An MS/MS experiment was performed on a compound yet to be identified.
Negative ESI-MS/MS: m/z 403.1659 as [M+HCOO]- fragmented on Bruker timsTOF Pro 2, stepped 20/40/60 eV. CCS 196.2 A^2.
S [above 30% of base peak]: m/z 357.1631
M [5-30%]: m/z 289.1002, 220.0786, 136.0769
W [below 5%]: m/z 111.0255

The [M+HCOO]- assignment implies a neutral mass of 403.1659 - 44.9982 = 358.1677 Da.
Taking C20H23FN2O3 from the 63 candidates at 10 ppm (-4.4 ppm error, RDBE 10).
Can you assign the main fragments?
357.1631 C20H22FN2O3-, loss of formic acid from the adduct (CH2O2)
289.1002 C15H14FN2O3-, loss of C6H10O2
220.0786 C12H11FNO2-, loss of C9H13NO3
136.0769 C8H10NO-, loss of C13H14FNO4
111.0255 C6H4FO-, loss of C15H20N2O4
Substructures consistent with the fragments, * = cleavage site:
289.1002 *C(=O)NC1CC2(CCN(C(=O)c3cc(O)ccc3F)C2)C1
111.0255 *c1cc(O)ccc1F
The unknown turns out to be N-[6-(2-fluoro-5-hydroxybenzoyl)-6-azaspiro[3.4]octan-2-yl]spiro[2.2]pentane-1-carboxamide; its formula is C20H23FN2O3 and its SMILES is O=C(NC1CC2(CCN(C(=O)c3cc(O)ccc3F)C2)C1)C1CC12CC2.
